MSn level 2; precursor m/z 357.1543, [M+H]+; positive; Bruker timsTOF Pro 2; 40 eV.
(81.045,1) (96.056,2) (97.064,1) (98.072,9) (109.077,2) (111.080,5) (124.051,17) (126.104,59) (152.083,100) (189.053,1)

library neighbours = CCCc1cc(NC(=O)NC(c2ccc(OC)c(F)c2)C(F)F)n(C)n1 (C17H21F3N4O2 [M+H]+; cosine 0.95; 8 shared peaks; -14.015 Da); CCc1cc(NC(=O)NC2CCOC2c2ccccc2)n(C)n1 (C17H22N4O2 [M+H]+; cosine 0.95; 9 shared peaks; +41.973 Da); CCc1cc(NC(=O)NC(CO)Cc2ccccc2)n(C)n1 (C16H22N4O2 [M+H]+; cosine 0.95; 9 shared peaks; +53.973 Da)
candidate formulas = C16H19F3N4O2 (+2.8 ppm), C13H23ClF6N2 (+4.6 ppm), C11H26ClN6O3P (-6.3 ppm); 72 CHNOPSFCl formulas within 10 ppm
formula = C16H19F3N4O2
precursor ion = C16H20F3N4O2+
rdbe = 8
smiles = CCc1cc(NC(=O)NC(c2ccc(OC)c(F)c2)C(F)F)n(C)n1
name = 1-[2,2-difluoro-1-(3-fluoro-4-methoxyphenyl)ethyl]-3-(3-ethyl-1-methyl-1H-pyrazol-5-yl)urea
